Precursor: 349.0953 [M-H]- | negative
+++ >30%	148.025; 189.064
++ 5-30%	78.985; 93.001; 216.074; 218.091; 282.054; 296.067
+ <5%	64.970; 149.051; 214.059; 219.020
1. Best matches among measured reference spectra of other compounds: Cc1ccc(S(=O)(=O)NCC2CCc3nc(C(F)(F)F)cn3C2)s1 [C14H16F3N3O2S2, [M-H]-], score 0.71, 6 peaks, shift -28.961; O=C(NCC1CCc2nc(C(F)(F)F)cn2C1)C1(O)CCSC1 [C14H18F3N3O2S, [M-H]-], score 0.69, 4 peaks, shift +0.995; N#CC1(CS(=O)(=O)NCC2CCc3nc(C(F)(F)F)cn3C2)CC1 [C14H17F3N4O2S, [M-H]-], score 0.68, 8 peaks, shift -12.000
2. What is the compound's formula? C13H17F3N4O2S
3. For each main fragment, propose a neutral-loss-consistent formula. 282.054 C9H11F3N3O2S-; 218.091 C9H11F3N3-; 189.064 C8H8F3N2-
4. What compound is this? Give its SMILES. N#CCCCS(=O)(=O)NCC1CCc2nc(C(F)(F)F)cn2C1
5. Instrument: Bruker timsTOF Pro 2
6. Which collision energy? 40 eV
7. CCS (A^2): 187.7
